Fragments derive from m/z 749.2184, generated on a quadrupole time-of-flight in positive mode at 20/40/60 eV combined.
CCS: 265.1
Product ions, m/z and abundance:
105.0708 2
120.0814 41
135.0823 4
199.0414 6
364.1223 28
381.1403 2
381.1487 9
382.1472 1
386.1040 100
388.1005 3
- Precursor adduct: [2M+Na]+
- Anyone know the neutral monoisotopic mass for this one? 363.1140
- Top-ranked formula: C18H21NO5S
- Anything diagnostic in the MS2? 120.0814 = phenylalanine immonium
- Structure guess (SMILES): COc1ccc(S(=O)(=O)NC(Cc2ccccc2)C(=O)O)c(C)c1C
